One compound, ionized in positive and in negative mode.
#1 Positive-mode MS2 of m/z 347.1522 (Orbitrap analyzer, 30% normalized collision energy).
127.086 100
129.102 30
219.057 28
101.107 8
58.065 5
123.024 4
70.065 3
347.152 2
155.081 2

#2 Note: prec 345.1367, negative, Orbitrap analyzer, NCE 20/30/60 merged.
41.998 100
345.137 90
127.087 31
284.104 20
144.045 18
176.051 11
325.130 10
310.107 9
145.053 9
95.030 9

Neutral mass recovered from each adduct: 346.1449 from 347.1522 as [M+H]+, 346.1440 from 345.1367 as [M-H]-.
Q: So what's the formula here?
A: C17H19FN4O3
Q: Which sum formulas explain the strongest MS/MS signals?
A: from the [M-H]- precursor, 325.130 C17H17N4O3-; 284.104 C15H14N3O3-; 144.045 C9H6NO-; 127.087 C6H11N2O-; 41.998 CNO-
Q: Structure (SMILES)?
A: Cc1c(NC(=O)N2CC(=O)N(C)C(C)C2)noc1-c1ccccc1F
